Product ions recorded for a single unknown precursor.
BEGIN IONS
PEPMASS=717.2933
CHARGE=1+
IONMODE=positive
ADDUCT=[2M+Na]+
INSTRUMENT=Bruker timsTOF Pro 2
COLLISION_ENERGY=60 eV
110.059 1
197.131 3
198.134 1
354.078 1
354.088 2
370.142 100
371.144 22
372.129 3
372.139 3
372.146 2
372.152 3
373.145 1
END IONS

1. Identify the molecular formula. C14H25N3O5S
2. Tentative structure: O=C(N1CCOCC1)N1CCCC(S(=O)(=O)N2CCOCC2)C1
3. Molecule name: 4-[3-(morpholine-4-sulfonyl)piperidine-1-carbonyl]morpholine
